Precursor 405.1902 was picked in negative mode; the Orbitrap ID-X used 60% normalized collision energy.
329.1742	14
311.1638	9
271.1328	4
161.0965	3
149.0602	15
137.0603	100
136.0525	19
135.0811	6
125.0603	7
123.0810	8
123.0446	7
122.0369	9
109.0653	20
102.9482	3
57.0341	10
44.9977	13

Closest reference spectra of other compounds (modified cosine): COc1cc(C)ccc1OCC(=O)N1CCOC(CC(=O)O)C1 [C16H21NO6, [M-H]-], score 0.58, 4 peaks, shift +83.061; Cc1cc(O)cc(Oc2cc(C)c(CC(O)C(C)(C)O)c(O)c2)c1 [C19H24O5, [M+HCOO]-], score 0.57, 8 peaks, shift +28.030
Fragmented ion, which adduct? [M+HCOO]-
So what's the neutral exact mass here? 360.1937
Which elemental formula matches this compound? C21H28O5
Assigned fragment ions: 137.0603 C8H9O2-, 136.0525 C8H8O2-, 109.0653 C7H9O-
Q: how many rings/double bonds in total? 8
Biosynthetic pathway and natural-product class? Terpenoids; Steroids; Pregnane steroids
Canonical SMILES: C(O)C(=O)C1(O)CCC2C3CCC4=CC(=O)CCC4(C)C3C(=O)CC21C
What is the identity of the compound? cortisone
Literature-reported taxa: Homo sapiens
